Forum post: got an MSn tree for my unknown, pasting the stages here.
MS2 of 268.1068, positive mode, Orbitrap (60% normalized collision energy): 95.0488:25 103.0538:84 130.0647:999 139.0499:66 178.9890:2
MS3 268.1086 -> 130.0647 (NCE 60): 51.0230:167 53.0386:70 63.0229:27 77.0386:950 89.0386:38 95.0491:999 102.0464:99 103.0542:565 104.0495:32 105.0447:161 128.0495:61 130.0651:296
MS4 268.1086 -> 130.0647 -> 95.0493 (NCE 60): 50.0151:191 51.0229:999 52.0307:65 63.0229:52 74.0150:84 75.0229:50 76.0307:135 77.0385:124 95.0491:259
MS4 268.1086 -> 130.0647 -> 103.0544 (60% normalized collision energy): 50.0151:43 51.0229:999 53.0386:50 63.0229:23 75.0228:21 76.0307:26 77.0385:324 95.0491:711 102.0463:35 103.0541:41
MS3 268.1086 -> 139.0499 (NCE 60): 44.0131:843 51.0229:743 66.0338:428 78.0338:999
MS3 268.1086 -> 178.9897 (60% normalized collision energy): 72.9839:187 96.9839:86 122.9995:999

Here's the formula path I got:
C15H14N3O2+ -(C6H6N2O2)-> C9H8N+ -(CHN)-> C8H7+
C15H14N3O2+ -(C9H7N)-> C6H7N2O2+
{"adduct": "[M+H]+", "formula": "C15H13N3O2", "smiles": "O=C(NCc1cc2ccccc2[nH]1)c1cc[nH]c(=O)c1"}
